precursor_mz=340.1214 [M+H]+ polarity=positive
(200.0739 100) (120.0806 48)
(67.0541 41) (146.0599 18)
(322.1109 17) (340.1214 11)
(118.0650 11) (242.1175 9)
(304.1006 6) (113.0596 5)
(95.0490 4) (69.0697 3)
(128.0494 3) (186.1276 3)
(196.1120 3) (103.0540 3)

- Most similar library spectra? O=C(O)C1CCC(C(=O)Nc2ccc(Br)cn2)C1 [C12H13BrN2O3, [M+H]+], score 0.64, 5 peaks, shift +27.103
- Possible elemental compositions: C16H21NO5S (+0.2 ppm), C13H23Cl2F4N (-0.7 ppm), C10H22N5O4PS (+3.3 ppm); 33 CHNOPSFCl formulas within 5 ppm
- Molecular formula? C16H21NO5S
- Which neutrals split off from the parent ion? H2O (water) to 322.1109, H4O2 (two waters) to 304.1006
- Functional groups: carboxylic acid, amide, sulfone, benzene ring
- SMILES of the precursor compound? CS(=O)(=O)CCc1ccc(NC(=O)C2(C(=O)O)CCCC2)cc1
- Which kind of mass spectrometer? Orbitrap ID-X
- Collision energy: stepped or merged NCE 15/20/60
